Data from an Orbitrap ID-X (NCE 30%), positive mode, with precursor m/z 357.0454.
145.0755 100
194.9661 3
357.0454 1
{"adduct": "[M+H]+", "neutral_mass": "356.0386", "candidate_formulas": "C18H13ClN2O2S (-1.4 ppm), C15H11ClF2N2O4 (+1.6 ppm), C11H9F5N4O2S (+4.2 ppm); 75 CHNOPSFCl formulas within 5 ppm", "formula": "C18H13ClN2O2S", "groups": "ester; benzene ring; thiophene; imidazole; aryl chloride", "smiles": "Cn1c(COC(=O)c2sc3ccccc3c2Cl)nc2ccccc21"}
